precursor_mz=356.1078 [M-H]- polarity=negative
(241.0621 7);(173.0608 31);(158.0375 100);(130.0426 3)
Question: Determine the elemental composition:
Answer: C18H19N3O3S
Question: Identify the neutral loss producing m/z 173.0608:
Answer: C7H9N3OS
Question: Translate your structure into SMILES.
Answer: CCc1ccc2oc(C(=O)Nc3nnc(CC(C)C)s3)cc(=O)c2c1
Question: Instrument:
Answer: Bruker timsTOF Pro 2
Question: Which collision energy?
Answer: 60 eV
Question: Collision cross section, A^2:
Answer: 196.3
